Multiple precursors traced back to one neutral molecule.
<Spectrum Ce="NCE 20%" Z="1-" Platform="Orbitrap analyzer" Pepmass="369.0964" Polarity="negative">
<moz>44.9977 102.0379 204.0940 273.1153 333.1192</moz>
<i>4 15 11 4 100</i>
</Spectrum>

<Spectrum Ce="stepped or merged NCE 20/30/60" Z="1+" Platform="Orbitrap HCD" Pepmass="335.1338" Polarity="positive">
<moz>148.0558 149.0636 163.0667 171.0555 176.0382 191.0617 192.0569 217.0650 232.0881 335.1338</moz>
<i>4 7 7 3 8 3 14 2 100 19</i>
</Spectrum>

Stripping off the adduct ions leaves 334.1270 from 369.0964 as [M+Cl]-, 334.1265 from 335.1338 as [M+H]+.
FORMULA	C16H19FN4OS
FRAGMENTS	from the [M+H]+ precursor, 232.0881 C12H11FN3O+, 176.0382 C9H5FN2O+, 171.0555 C10H7N2O+, 163.0667 C9H8FN2+
SMILES	Cc1cc(C)n(-c2ccc(NC(=O)N3CCSCC3)cc2F)n1
